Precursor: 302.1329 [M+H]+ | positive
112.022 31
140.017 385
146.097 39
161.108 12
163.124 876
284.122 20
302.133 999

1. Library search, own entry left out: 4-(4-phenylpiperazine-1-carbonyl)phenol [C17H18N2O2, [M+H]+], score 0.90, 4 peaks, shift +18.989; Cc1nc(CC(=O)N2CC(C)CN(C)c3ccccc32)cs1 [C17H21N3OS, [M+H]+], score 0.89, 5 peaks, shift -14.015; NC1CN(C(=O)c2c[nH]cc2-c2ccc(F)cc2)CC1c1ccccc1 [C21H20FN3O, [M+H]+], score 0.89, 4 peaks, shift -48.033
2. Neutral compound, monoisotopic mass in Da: 301.1249
3. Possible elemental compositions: C11H14F3N7 (-2.2 ppm), C16H19N3OS (+2.5 ppm), C21H16FN (-3.5 ppm); 33 CHNOPSFCl formulas within 10 ppm
4. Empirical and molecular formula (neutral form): C16H19N3OS
5. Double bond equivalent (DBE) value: 9
6. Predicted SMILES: C1(c2ccccn2)CCN(C(=O)Cc2csc(C)n2)CC1
7. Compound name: 2-(2-methyl-1,3-thiazol-4-yl)-1-[4-(pyridin-2-yl)piperidin-1-yl]ethan-1-one
8. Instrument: Bruker timsTOF Pro 2
9. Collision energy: 20 eV
10. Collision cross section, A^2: 172.9
